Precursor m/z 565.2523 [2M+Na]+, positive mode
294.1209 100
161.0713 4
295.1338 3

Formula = C15H17N3O2
Fragments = 294.1209 C15H17N3NaO2+, 161.0713 C9H9N2O+
Smiles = COc1ccc(C)nc1NC(=O)CCc1cccnc1
Instrument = Bruker timsTOF Pro 2
Collision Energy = 40 eV
Ccs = 222.7
